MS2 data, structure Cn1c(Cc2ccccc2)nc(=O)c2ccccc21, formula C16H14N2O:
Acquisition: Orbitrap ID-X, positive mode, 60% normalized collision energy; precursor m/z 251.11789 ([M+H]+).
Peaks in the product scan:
#m/z int
91.05402 0.475
104.04926 0.328
106.06495 0.144
118.06496 0.134
133.05203 0.108
133.07582 0.133
134.05988 0.077
146.05986 0.528
148.07553 0.304
165.06990 0.077
193.08862 0.326
206.09645 0.092
208.09978 0.144
219.06789 0.105
235.08684 1.000
251.11812 0.798
